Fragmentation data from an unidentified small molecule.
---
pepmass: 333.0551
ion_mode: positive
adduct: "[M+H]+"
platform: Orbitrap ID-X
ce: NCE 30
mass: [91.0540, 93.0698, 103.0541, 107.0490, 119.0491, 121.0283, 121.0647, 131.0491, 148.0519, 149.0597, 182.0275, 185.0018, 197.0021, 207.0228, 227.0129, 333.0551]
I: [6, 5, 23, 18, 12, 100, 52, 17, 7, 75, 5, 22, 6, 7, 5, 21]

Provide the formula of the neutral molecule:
C15H12N2O5S
Translate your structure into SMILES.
O=c1c2sccc2n(CC2COc3ccccc3O2)c(=O)n1O
